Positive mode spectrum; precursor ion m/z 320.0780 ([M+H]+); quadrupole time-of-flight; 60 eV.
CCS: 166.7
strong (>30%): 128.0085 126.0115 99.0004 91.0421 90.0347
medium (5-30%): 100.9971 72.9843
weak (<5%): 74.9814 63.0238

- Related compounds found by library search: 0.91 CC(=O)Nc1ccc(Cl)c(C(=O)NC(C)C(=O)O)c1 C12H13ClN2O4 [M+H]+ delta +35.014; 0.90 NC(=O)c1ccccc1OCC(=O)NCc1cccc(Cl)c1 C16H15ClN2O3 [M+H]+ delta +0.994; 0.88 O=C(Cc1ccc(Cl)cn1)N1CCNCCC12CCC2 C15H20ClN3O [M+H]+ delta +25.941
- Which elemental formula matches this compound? C13H13ClF3N3O
- Note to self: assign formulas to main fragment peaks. 91.0421 C6H5N+
- Translate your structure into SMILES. OCCCc1cn(Cc2ccc(Cl)cn2)nc1C(F)(F)F
- What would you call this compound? 3-{1-[(5-chloropyridin-2-yl)methyl]-3-(trifluoromethyl)-1H-pyrazol-4-yl}propan-1-ol
